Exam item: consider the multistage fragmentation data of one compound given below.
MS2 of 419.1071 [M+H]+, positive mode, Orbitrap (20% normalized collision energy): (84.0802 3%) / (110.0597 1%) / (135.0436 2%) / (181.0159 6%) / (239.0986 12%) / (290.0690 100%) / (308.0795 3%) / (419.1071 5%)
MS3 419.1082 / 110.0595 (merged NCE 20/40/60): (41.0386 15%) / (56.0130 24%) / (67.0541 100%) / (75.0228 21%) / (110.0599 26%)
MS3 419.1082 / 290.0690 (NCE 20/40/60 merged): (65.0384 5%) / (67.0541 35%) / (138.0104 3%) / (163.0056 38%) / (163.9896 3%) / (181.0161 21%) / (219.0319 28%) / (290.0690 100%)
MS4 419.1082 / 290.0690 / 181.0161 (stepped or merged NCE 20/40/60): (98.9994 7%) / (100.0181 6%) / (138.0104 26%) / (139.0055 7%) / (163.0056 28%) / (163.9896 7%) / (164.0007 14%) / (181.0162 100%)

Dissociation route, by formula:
C20H18ClF2N4O2+, minus C14H10ClF2N3O gives C6H8NO+
C20H18ClF2N4O2+, minus C6H5F2N gives C14H13ClN3O2+, minus C6H7NO gives C8H6ClN2O+
1. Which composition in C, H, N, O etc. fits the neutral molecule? C20H17ClF2N4O2
2. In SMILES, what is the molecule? O=C(Nc1ccc(F)cc1F)N1CCC(n2cnc3cc(Cl)ccc3c2=O)CC1
3. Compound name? 4-(7-CHLORO-4-OXO-3,4-DIHYDROQUINAZOLIN-3-YL)-N-(2,4-DIFLUOROPHENYL)PIPERIDINE-1-CARBOXAMIDE
